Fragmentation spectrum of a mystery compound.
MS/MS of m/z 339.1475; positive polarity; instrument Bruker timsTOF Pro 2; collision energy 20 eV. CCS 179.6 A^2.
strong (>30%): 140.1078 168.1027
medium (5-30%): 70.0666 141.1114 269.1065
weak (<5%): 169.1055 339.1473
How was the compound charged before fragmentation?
[M+H]+
Provide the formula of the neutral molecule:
C17H23ClN2O3
Can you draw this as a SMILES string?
CC(C)C(=O)N1CCCC1C(=O)NCCOc1ccc(Cl)cc1
